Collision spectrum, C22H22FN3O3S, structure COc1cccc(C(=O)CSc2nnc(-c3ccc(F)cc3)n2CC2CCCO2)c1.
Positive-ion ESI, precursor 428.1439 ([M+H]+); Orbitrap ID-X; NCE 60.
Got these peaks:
strong (>30%): 43.0177 67.0539 85.0645
medium (5-30%): 55.0540 57.0696 121.0645 122.0399 208.0339
weak (<5%): 41.0384 57.0332 65.0383 164.0615
